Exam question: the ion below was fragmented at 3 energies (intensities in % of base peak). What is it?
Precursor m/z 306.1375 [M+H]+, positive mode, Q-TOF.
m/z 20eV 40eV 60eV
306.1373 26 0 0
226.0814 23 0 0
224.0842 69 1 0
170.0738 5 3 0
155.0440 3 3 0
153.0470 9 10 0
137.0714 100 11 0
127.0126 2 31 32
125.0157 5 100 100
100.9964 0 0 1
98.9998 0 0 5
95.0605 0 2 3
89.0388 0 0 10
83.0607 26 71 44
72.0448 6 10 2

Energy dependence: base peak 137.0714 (C7H9N2O+) at low CE -> 125.0157 (C7H6Cl+) at high CE.
1. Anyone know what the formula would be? C16H20ClN3O
2. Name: N-[1-(3-chlorophenyl)propan-2-yl]-3-(4-methyl-1H-pyrazol-1-yl)propanamide
3. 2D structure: Cc1cnn(CCC(=O)NC(C)Cc2cccc(Cl)c2)c1
